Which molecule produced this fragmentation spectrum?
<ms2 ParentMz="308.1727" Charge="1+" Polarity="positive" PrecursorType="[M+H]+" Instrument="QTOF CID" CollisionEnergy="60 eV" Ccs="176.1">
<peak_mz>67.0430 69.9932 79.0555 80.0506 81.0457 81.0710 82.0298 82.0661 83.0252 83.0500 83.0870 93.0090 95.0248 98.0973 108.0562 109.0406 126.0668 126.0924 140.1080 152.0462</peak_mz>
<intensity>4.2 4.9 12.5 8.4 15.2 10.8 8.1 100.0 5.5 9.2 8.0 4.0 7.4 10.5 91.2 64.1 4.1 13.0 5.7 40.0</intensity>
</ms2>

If [M+H]+ is correct, the neutral compound is 308.1727 - 1.0073 = 307.1654 Da.
Neutral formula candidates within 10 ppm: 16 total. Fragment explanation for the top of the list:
C11H22FN5O4 -0.5 ppm, 100%
C14H21N5O3 +3.2 ppm, 100%
C12H23F2N5S +3.9 ppm, 85%
C9H19F2N9O -8.6 ppm, 89%
C19H21N3O -9.9 ppm, 89%
Fragment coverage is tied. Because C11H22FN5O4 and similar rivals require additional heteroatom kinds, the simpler C14H21N5O3 is chosen (+3.2 ppm; RDBE 7).
Observed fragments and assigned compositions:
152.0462 C6H6N3O2+, loss of C8H16N2O
126.0924 C7H12NO+, loss of C7H10N4O2
109.0406 C5H5N2O+, loss of C9H17N3O2
108.0562 C5H6N3+, loss of C9H16N2O3
82.0661 C5H8N+, loss of C9H14N4O3
81.0457 C4H5N2+, loss of C10H17N3O3
79.0555 C6H7+, loss of C8H15N5O3
Matched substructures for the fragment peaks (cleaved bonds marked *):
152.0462 *C(=O)Nc1ccnc(OC)n1
109.0406 *c1ccnc(OC)n1
82.0661 *C1CCN(*)CC1
81.0457 *c1ccnc(*)n1
Compound: N-(2-methoxypyrimidin-4-yl)-4-[(methylcarbamoyl)methyl]piperidine-1-carboxamide. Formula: C14H21N5O3. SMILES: CNC(=O)CC1CCN(C(=O)Nc2ccnc(OC)n2)CC1.
